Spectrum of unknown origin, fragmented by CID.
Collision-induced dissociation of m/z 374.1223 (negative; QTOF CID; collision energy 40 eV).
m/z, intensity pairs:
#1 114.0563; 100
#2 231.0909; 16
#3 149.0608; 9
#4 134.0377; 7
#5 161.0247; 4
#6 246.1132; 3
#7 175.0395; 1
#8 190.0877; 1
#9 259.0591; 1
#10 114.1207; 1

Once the [M-H]- adduct is accounted for, M = 374.1223 + 1.0073 = 375.1296 Da.
Formula: C17H20F3NO5, +0.6 ppm, RDBE 7 (one of 102 candidates at 10 ppm).
Proposed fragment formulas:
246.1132 C14H16NO3-, loss of C3H3F3O2
149.0608 C9H9O2-, loss of C8H10F3NO3
134.0377 C8H6O2-, loss of C9H13F3NO3
114.0563 C5H8NO2-, loss of C12H11F3O3
The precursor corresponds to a C17H20F3NO5 species with structure FC(F)(F)COc1ccc(CCC(=O)N2CCCC2C(=O)O)cc1OC.
